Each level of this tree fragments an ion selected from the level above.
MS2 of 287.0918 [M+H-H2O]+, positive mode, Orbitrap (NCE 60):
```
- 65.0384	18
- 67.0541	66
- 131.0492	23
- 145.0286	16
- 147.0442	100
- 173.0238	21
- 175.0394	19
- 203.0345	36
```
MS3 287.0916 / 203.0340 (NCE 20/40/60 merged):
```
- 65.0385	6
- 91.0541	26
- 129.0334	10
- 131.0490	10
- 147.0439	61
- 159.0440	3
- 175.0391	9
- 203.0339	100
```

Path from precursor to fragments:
C16H15O5+, minus C5H8O gives C11H7O4+
What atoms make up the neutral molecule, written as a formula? C16H16O6
Compound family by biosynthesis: Shikimates and Phenylpropanoids > Coumarins
Translate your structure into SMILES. CC(C)(O)C(O)COc1c2occc2cc2ccc(=O)oc12
Best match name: Heraclenol
Most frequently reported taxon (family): Rutaceae
